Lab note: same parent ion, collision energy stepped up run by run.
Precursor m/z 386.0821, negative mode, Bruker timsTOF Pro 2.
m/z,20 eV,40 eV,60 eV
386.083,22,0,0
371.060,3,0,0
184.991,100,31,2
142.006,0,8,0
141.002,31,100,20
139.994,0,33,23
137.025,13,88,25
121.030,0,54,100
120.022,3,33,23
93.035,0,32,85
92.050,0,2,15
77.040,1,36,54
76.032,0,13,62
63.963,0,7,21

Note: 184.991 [C7H5O4S-] is the top peak at low CE, replaced by 121.030 [C7H5O2-] once the energy is high.
ADDUCT: [M-H]-
FRAGMENTS: 184.991 C7H5O4S-, 141.002 C6H5O2S-, 139.994 C4H2N3OS-, 121.030 C7H5O2-, 93.035 C6H5O-, 77.040 C6H5-, 76.032 C6H4-, 63.963 O2S-
FORMULA: C18H17N3O5S
SMILES: Cc1c(NS(=O)(=O)c2ccc(C(=O)O)cc2)c(=O)n(-c2ccccc2)n1C
